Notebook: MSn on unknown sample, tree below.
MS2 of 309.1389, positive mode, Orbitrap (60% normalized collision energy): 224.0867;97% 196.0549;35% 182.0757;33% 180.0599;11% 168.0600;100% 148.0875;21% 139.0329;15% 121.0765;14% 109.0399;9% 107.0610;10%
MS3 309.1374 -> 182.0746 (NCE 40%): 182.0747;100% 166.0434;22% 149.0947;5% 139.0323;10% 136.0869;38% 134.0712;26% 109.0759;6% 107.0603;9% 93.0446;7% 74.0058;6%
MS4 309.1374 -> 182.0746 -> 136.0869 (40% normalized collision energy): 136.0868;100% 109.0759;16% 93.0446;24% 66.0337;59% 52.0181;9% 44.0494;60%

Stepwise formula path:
C14H21N4O2S+ -(C6H9NO2)-> C8H12N3S+ -(CH2S)-> C7H10N3+
Question: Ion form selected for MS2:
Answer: [M+H]+
Question: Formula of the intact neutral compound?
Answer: C14H20N4O2S
Question: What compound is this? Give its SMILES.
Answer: C(=O)(NC1CC1)C1CN(c2cc(C)nc(SC)n2)CCO1
Question: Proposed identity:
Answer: N-cyclopropyl-4-[6-methyl-2-(methylsulfanyl)pyrimidin-4-yl]morpholine-2-carboxamide
